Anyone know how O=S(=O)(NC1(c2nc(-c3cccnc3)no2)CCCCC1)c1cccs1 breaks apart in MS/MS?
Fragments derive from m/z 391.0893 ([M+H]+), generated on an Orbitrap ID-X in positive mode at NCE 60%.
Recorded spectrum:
81.0699/6.5[C6H9+]  96.0809/2.8[C6H10N+]  98.0965/3.6[C6H12N+]  98.9901/6.6  105.0449/100.0  120.0560/3.3[C6H6N3+]  121.0399/17.6  146.9573/45.8[C4H3O2S2+]  148.0509/44.0[C7H6N3O+]  180.0851/2.2
228.1145/4.6[C13H14N3O+]  244.0477/4.2[C10H14NO2S2+]
